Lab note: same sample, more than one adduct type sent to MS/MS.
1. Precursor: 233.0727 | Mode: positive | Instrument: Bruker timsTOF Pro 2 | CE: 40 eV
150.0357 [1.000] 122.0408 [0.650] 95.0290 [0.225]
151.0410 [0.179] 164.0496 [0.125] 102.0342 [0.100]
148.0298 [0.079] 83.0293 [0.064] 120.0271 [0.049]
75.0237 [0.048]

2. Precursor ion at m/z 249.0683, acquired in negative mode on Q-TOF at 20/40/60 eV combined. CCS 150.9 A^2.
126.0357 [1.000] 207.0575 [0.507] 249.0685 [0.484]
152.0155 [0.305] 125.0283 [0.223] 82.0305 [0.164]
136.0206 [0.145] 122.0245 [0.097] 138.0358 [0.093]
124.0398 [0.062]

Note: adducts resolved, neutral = 250.0760 from 233.0727 as [M+H-H2O]+, 250.0756 from 249.0683 as [M-H]-.
Formula: C12H11FN2O3. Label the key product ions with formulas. from the [M+H-H2O]+ precursor, 150.0357 C8H5FNO+; 122.0408 C7H5FN+; 102.0342 C7H4N+; 95.0290 C6H4F+; 83.0293 C5H4F+. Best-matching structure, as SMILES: Cc1cc(CC(=O)Nc2cc(F)ccc2O)no1.
